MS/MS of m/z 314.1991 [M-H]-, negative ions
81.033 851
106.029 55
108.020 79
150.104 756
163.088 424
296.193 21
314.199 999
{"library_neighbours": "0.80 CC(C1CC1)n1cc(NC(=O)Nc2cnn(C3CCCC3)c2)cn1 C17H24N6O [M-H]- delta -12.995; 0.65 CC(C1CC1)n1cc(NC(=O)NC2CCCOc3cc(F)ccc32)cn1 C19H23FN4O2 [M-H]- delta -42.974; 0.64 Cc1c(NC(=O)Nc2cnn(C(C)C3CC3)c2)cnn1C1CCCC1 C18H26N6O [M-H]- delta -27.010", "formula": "C17H25N5O", "precursor_ion": "C17H24N5O-", "fragments": "163.088 C9H11N2O-; 150.104 C8H12N3-; 108.020 C4H2N3O-; 81.033 C5H5O-", "groups": "nitrile, urea, pyrazole", "smiles": "CC(C1CC1)n1cc(NC(=O)NCC2CCC(C#N)CC2)cn1", "instrument": "Bruker timsTOF Pro 2", "collision_energy": "20/40/60 eV combined", "ccs": "189.7"}
